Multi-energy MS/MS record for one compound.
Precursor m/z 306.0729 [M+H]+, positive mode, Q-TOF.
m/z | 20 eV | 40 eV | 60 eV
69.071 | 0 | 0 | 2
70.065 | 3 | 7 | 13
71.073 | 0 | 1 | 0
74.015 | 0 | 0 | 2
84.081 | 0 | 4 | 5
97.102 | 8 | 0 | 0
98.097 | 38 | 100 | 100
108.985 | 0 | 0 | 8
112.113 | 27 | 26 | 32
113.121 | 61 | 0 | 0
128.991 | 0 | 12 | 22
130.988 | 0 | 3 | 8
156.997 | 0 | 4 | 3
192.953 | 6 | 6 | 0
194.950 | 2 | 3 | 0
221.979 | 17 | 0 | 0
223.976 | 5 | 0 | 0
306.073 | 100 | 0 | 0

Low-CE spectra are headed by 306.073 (C13H18ClFNO2S+); high-CE spectra are headed by 98.097 (C6H12N+).
fragments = 221.979 C7H6ClFNO2S+; 128.991 C6H3ClF+; 113.121 C7H15N+; 112.113 C7H14N+; 98.097 C6H12N+; 70.065 C4H8N+
formula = C13H17ClFNO2S
smiles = c1cc(S(=O)(=O)N2CC(C)CC(C)C2)cc(Cl)c1F
